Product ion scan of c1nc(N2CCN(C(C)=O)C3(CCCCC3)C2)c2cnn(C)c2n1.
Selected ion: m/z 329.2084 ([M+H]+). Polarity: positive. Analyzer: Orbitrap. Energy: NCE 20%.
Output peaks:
86.0595	3	C4H8NO+
112.0864	3
139.0861	4	C7H11N2O+
235.1303	8	C10H15N6O+
244.1556	12	C13H18N5+
329.2084	100	C17H25N6O+
